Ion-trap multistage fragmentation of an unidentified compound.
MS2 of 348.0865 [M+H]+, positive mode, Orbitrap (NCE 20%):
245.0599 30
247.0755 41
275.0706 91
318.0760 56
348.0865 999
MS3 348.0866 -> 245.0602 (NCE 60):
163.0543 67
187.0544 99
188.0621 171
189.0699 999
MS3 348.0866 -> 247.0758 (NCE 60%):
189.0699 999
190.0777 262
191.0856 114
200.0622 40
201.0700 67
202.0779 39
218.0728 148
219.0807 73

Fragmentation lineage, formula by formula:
C20H14NO5+ -(C3H5NO3)-> C17H9O2+
C20H14NO5+ -(C3H3NO3)-> C17H11O2+
Candidate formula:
C20H13NO5
What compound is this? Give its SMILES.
O=C1NCc2c1cc1ccc3c(c1c2-c1ccc2c(c1)OCO2)OCO3
What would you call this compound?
Helioxanthin derivative 5-4-2
